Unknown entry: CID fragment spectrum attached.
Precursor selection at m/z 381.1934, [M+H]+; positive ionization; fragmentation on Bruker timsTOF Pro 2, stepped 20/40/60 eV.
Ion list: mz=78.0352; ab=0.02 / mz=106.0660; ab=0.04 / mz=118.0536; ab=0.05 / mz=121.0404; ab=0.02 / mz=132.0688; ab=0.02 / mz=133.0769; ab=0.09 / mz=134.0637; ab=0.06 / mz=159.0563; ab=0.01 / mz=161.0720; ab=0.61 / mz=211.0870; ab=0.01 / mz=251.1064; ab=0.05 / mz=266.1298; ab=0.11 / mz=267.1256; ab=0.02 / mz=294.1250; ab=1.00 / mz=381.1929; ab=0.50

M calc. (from [M+H]+): 381.1934 - 1.0073 = 380.1861 Da
Tolerance 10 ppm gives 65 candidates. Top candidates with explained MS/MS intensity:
C14H24N10OS +1.6 ppm, 91%
C21H24N4O3 +3.4 ppm, 97%
C17H28F3N2O2P +5.5 ppm, 66%
C16H25ClN8O +5.6 ppm, 88%
The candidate C21H24N4O3 wins on explained fragment intensity; error +3.4 ppm, RDBE 12.
Explaining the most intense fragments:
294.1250 C17H16N3O2+, loss of morpholine (C4H9NO)
266.1298 C16H16N3O+, loss of C5H9NO2
161.0720 C9H9N2O+, loss of C12H16N2O2
133.0769 C8H9N2+, loss of C13H16N2O3
118.0536 C7H6N2+, loss of C14H19N2O3
106.0660 C7H8N+, loss of C14H17N3O3
Best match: 6-(cyclopropylamino)-N-[4-methyl-3-(morpholine-4-carbonyl)phenyl]pyridine-3-carboxamide (C21H24N4O3), SMILES Cc1ccc(NC(=O)c2ccc(NC3CC3)nc2)cc1C(=O)N1CCOCC1
